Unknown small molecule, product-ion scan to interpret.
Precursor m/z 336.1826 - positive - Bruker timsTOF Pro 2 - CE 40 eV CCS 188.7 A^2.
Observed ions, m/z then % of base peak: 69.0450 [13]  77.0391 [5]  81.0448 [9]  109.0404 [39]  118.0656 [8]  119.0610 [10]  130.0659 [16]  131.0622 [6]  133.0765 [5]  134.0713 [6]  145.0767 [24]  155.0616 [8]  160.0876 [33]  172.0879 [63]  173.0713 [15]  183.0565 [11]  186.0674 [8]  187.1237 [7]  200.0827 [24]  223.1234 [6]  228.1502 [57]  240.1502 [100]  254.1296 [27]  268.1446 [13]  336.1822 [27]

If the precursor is [M+H]+, then M = 336.1826 - 1.0073 = 335.1753 Da.
How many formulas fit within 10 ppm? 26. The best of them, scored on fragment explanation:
C16H22FN5O2 -1.3 ppm, 89%
C19H21N5O +2.1 ppm, 99%
C17H26N3O2P -2.8 ppm, 89%
Most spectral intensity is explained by C19H21N5O; it sits at +2.1 ppm with RDBE 12.
Annotated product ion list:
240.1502 C15H18N3+, loss of C4H4N2O
228.1502 C14H18N3+, loss of C5H4N2O
172.0879 C10H10N3+, loss of C9H12N2O
160.0876 C9H10N3+, loss of C10H12N2O
109.0404 C5H5N2O+, loss of C14H17N3
Fragment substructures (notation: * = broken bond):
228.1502 *Nc1cc(C2CCCC2)nn1-c1ccccc1
160.0876 *Nc1cc(*)nn1-c1ccccc1
109.0404 *C(=O)Cn1ccnc1
So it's O=C(Cn1ccnc1)Nc1cc(C2CCCC2)nn1-c1ccccc1, which fits C19H21N5O.
